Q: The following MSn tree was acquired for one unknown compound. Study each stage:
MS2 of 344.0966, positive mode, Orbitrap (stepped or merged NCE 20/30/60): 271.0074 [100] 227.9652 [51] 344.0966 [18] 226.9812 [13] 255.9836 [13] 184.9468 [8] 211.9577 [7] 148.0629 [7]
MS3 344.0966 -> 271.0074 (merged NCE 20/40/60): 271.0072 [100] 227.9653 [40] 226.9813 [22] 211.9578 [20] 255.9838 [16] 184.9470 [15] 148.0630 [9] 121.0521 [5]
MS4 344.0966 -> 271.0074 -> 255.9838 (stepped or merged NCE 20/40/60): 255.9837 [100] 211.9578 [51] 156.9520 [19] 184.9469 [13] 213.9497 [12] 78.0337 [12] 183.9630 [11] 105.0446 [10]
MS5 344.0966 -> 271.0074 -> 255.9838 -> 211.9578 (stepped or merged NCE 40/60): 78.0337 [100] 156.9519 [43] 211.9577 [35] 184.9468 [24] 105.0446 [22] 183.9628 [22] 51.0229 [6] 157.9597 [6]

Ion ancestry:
C14H23BrN3O2+ -(C4H11N)-> C10H12BrN2O2+ -(CH3)-> C9H9BrN2O2+ -(C2H4O)-> C7H5BrN2O+
{"adduct": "[M+H]+", "formula": "C14H22BrN3O2", "name": "bromopride", "smiles": "C(CN(CC)CC)NC(=O)c1cc(Br)c(N)cc1OC"}
